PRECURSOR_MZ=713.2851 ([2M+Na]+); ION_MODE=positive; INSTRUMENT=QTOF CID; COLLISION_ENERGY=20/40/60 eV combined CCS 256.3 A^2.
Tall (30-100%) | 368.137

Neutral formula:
C21H19N3O2
Main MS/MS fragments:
368.137 C21H19N3NaO2+
Index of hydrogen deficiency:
14
